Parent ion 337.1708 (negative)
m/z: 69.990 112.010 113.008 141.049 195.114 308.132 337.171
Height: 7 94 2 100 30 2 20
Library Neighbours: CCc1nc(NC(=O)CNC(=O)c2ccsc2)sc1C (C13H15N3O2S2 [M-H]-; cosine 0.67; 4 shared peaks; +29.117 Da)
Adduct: [M-H]-
Formula: C16H26N4O2S
Fragments: 195.114 C10H15N2O2-, 141.049 C6H9N2S-, 112.010 C4H4N2S-
Name: 2-cyclopentyl-N-(2-{[2-(ethylamino)-4-methyl-1,3-thiazol-5-yl]formamido}ethyl)acetamide
Smiles: CCNc1nc(C)c(C(=O)NCCNC(=O)CC2CCCC2)s1
Instrument: Bruker timsTOF Pro 2
Collision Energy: 20/40/60 eV combined
Ccs: 185.4
